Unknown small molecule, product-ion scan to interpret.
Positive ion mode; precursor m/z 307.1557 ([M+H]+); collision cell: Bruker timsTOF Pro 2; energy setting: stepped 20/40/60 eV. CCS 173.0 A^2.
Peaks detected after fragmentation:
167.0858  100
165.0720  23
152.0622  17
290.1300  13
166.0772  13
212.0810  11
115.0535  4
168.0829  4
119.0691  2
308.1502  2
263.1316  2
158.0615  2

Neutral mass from [M+H]+: 307.1557 - 1.0073 = 306.1484 Da.
Neutral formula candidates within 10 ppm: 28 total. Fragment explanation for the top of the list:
C18H18N4O +1.2 ppm, 98%
C8H16F2N10O +2.5 ppm, 93%
C15H19FN4O2 -2.5 ppm, 93%
C10H22N6O3S +3.3 ppm, 96%
C11H23N4O4P +8.9 ppm, 96%
Formula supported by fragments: C18H18N4O, +1.2 ppm, RDBE 12.
The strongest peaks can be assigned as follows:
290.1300 C18H16N3O+, loss of ammonia (H3N)
212.0810 C12H10N3O+, loss of C6H9N
167.0858 C13H11+, loss of C5H8N4O
166.0772 C13H10+, loss of C5H9N4O
165.0720 C13H9+, loss of C5H10N4O
Verdict: Cn1ccc(NC(=O)NC(c2ccccc2)c2ccccc2)n1 (formula C18H18N4O).
